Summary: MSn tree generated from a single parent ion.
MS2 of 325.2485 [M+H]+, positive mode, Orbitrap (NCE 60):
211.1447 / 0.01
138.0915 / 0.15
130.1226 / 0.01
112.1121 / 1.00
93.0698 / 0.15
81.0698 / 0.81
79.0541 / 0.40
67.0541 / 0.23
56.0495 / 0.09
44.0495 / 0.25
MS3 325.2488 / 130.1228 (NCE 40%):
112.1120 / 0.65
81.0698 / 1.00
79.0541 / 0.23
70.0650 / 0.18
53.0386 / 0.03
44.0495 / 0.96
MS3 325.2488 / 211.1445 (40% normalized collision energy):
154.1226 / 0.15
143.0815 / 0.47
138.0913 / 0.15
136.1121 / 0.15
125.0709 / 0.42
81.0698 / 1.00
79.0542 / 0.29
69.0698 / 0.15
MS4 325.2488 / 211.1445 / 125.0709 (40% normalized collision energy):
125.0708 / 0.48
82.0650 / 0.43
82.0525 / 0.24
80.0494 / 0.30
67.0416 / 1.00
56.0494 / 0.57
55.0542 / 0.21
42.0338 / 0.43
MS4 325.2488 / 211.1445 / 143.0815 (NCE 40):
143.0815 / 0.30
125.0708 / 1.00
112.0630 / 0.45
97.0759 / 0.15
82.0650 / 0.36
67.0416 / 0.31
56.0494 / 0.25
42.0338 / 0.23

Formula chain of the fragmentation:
C18H33N2O3+, minus C11H17NO2 gives C7H16NO+
C18H33N2O3+, minus C7H14O gives C11H19N2O2+, minus C5H10O gives C6H9N2O+
C18H33N2O3+, minus C7H14O gives C11H19N2O2+, minus C5H8 gives C6H11N2O2+
Formula	C18H32N2O3
Smiles	CN(CC1(O)CCCC1)C(=O)NC1CCOC2(CCCCC2)C1
